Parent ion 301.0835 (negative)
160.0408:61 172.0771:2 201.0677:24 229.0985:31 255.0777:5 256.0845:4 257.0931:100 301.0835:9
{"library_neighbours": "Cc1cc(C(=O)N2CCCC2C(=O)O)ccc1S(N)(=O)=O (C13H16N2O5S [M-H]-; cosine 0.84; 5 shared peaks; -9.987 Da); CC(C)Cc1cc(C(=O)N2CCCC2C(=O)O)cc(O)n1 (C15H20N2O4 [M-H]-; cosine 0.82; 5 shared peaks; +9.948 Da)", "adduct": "[M-H]-", "neutral_mass": "302.0903", "formula": "C15H14N2O5", "fragments": "257.0931 C14H13N2O3-, 229.0985 C13H13N2O2-, 160.0408 C9H6NO2-", "smiles": "C1(C(=O)O)CCCN1C(=O)c1ccc2c(c1)C(=O)N(C)C2=O", "instrument": "Bruker timsTOF Pro 2", "collision_energy": "20 eV", "ccs": "172.9"}
